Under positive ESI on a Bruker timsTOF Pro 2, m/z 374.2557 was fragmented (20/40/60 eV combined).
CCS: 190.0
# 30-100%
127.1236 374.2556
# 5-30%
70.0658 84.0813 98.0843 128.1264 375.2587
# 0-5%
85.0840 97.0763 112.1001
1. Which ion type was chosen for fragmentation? [M+H]+
2. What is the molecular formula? C20H31N5O2
3. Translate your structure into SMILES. CC(C(=O)N1CCC(CNC(=O)c2ccccn2)CC1)N1CCN(C)CC1
